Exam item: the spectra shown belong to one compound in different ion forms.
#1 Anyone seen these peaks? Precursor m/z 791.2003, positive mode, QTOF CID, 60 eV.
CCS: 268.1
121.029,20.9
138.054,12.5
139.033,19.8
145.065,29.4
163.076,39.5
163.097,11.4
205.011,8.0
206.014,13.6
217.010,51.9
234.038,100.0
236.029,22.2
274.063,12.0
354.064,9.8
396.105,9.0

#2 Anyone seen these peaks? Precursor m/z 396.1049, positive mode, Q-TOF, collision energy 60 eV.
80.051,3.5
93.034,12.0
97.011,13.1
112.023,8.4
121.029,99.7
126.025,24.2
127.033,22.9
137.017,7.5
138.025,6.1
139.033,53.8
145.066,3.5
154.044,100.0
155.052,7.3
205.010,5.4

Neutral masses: 395.0965 from 791.2003 as [2M+H]+, 395.0976 from 396.1049 as [M+H]+.
Q: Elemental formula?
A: C17H21N3O4S2
Q: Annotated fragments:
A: from the [2M+H]+ precursor, 145.065 C10H9O+, 139.033 C6H7N2S+
Q: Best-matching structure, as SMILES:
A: CC(C)Oc1ccccc1C(=O)N1CCc2nc(NS(C)(=O)=O)sc2C1
Q: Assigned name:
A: N-{5-[2-(propan-2-yloxy)benzoyl]-4H,5H,6H,7H-[1,3]thiazolo[5,4-c]pyridin-2-yl}methanesulfonamide
